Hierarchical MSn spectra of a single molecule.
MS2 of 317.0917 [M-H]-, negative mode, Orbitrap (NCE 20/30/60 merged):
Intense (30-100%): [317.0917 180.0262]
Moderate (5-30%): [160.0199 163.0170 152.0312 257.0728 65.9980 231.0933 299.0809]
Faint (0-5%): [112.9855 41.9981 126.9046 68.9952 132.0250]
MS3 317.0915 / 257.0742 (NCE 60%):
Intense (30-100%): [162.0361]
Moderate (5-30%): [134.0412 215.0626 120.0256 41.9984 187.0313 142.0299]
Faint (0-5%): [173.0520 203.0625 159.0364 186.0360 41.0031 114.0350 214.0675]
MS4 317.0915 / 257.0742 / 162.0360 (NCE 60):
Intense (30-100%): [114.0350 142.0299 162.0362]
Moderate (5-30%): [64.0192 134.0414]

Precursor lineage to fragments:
C14H13F4N2O2-, minus F3H3 gives C14H10FN2O2-, minus C5H5NO gives C9H5FNO-
- Identify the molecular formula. C14H14F4N2O2
- Best-matching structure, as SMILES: O=C1CCCC(C(=O)NCc2ccc(F)cc2C(F)(F)F)N1
